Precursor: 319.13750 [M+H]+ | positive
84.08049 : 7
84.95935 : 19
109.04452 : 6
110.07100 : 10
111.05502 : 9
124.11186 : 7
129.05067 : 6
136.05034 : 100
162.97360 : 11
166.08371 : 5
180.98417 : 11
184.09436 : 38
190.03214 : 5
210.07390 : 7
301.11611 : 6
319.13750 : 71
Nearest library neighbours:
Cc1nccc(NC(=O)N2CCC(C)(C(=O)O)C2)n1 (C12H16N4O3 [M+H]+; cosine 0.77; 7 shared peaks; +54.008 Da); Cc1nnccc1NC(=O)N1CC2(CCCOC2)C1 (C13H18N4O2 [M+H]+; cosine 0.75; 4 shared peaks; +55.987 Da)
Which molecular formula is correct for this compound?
C13H17F3N4O2
Main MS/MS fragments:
184.09436 C7H13F3NO+, 136.05034 C6H6N3O+, 110.07100 C5H8N3+
Predicted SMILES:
O=C(Nc1ccnc(C)n1)N1CCCC(O)(C(F)(F)F)CC1
MS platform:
Orbitrap ID-X
Collision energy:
NCE 20/30/60 merged
